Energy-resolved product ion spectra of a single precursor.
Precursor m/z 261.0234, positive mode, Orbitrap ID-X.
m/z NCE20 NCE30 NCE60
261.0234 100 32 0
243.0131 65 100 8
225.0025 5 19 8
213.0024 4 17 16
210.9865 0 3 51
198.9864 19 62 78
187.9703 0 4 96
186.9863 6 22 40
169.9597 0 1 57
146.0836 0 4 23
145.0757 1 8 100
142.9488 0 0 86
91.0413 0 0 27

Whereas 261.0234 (C9H14BrN2O2+) is the most intense fragment under gentle conditions, 145.0757 (C9H9N2+) prevails under harsh ones.
Adduct: [M+H]+
Fragments: 243.0131 C9H12BrN2O+; 225.0025 C9H10BrN2+; 213.0024 C8H10BrN2+; 210.9865 C8H8BrN2+; 198.9864 C7H8BrN2+; 186.9863 C6H8BrN2+; 169.9597 C6H5BrN+; 146.0836 C9H10N2+
Formula: C9H13BrN2O2
Smiles: c1(Br)ccc(NC(CO)CO)nc1C
